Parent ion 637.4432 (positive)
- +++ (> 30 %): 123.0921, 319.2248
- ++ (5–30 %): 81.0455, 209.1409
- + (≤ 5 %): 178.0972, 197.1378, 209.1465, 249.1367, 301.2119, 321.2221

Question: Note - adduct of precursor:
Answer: [2M+H]+
Question: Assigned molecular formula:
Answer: C16H26N6O
Question: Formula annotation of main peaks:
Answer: 319.2248 C16H27N6O+, 209.1409 C10H17N4O+, 123.0921 C7H11N2+, 81.0455 C4H5N2+
Question: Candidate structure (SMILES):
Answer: CC(C)n1cncc1CN1CCCC(O)(Cc2nncn2C)C1
Question: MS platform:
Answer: Bruker timsTOF Pro 2
Question: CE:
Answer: 20/40/60 eV combined
Question: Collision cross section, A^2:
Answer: 241.4
